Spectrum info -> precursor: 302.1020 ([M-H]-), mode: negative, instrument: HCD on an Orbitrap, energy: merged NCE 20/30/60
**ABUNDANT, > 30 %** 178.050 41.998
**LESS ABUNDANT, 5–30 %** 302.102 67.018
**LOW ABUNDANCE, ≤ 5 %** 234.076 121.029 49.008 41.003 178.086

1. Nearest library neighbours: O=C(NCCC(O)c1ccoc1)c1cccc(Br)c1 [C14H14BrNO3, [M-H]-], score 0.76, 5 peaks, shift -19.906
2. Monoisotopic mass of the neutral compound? 303.1107
3. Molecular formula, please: C16H17NO5
4. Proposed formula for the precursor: C16H16NO5-
5. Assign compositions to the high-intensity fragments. 178.050 C9H8NO3-, 67.018 C4H3O-, 41.998 CNO-
6. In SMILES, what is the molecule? COC(=O)c1ccc(C(=O)NCCC(O)c2ccco2)cc1
